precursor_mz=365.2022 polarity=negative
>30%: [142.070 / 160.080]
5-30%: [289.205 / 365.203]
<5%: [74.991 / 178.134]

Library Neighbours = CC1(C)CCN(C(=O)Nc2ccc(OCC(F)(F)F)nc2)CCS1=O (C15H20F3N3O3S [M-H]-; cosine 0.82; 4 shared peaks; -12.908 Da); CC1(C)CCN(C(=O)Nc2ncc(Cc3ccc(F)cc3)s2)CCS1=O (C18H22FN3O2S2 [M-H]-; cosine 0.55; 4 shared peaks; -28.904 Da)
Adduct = [M-H]-
Formula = C18H30N4O2S
Fragments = 289.205 C16H25N4O-; 160.080 C7H14NOS-; 142.070 C7H12NS-
Smiles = c1(C2CC2)c(NC(=O)N2CCS(=O)C(C)(C)CC2)cnn1CC(C)C
Instrument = Bruker timsTOF Pro 2
Collision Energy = 20 eV
Ccs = 203.2
